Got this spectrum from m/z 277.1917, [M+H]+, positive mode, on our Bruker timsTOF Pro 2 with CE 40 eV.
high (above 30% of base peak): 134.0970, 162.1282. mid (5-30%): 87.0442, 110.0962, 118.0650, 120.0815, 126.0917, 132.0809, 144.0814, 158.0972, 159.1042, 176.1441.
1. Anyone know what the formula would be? C16H24N2O2
2. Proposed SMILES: CCC1CN(C)c2ccccc2CN1CCCC(=O)O
